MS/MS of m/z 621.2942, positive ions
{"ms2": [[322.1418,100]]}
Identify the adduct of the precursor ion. [2M+Na]+. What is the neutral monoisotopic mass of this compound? 299.1521. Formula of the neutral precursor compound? C18H21NO3. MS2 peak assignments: 322.1418 C18H21NNaO3+. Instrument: Bruker timsTOF Pro 2. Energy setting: 20/40/60 eV combined. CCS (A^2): 245.6.
